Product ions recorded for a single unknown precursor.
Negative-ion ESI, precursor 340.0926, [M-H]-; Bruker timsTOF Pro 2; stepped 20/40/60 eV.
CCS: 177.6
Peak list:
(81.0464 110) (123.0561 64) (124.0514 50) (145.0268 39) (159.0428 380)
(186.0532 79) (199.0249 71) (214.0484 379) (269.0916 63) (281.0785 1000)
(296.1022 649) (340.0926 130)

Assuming [M-H]-, subtracting the adduct gives 340.0926 + 1.0073 = 341.0999 Da for the neutral.
10 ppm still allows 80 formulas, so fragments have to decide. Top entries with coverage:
C15H14F3N3O3 +3.4 ppm, 100%
C17H15N3O5 -3.8 ppm, 100%
C13H11N9O3 +4.1 ppm, 100%
Coverage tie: C15H14F3N3O3 and C17H15N3O5. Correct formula C15H14F3N3O3, mass error +3.4 ppm, RDBE 9.
Here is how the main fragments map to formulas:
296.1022 C14H13F3N3O-, loss of carbon dioxide (CO2)
214.0484 C10H7F3NO-, loss of C5H6N2O2
199.0249 C9H4F3NO-, loss of C6H9N2O2
186.0532 C9H7F3N-, loss of C6H6N2O3
159.0428 C8H6F3-, loss of C7H7N3O3
Observed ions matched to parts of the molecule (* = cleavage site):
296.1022 *c1cnn(C)c1C(=O)N(C)Cc1cccc(C(F)(F)F)c1
214.0484 *C(=O)N(C)Cc1cccc(C(F)(F)F)c1
199.0249 *C(=O)N(*)Cc1cccc(C(F)(F)F)c1
186.0532 *N(C)Cc1cccc(C(F)(F)F)c1
Verdict: CN(Cc1cccc(C(F)(F)F)c1)C(=O)c1c(C(=O)O)cnn1C (formula C15H14F3N3O3).
